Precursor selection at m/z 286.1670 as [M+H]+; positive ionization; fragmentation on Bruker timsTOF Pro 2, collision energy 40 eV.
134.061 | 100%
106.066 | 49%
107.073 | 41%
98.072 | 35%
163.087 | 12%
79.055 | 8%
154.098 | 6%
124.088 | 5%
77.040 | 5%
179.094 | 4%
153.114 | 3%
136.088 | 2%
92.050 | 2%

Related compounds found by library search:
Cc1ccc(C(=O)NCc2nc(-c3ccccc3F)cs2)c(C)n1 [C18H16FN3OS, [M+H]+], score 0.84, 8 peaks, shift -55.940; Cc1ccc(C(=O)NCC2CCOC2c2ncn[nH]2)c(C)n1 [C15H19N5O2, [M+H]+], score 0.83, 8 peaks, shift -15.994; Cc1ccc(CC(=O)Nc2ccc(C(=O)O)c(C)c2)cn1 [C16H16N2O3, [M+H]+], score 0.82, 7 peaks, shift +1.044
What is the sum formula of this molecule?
C15H19N5O
Chemical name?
1-[3-(3,5-dimethyl-1H-1,2,4-triazol-1-yl)azetidin-1-yl]-2-(6-methylpyridin-3-yl)ethan-1-one
Annotation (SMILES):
Cc1ccc(CC(=O)N2CC(n3nc(C)nc3C)C2)cn1
